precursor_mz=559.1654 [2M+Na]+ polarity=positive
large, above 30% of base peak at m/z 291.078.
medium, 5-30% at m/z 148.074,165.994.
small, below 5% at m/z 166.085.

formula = C12H16N2O3S
precursor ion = C24H32N4NaO6S2+
name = 2-{1-[2-(1,3-thiazol-4-yl)acetyl]piperidin-2-yl}acetic acid
smiles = C(C(=O)N1CCCCC1CC(=O)O)c1cscn1
instrument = Bruker timsTOF Pro 2
collision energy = stepped 20/40/60 eV
ccs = 219.0
